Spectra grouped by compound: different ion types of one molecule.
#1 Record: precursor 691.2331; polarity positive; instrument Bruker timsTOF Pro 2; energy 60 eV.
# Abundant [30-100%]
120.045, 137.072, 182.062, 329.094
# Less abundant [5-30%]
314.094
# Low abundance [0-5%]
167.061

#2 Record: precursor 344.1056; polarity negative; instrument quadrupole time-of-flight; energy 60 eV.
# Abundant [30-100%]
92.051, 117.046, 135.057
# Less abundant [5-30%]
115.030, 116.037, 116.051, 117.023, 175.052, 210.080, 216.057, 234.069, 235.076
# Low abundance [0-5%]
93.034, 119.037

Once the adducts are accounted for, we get 345.1129 from 691.2331 as [2M+H]+; 345.1129 from 344.1056 as [M-H]-.
Formula	C17H16FN3O4
Fragments	from the [2M+H]+ precursor, 314.094 C16H13FN3O3+, 182.062 C9H9FNO2+, 167.061 C8H8FN2O+, 137.072 C7H9N2O+, 120.045 C7H6NO+
Smiles	COC(=O)c1ccc(F)c(NCC(=O)Nc2ccc(C(N)=O)cc2)c1
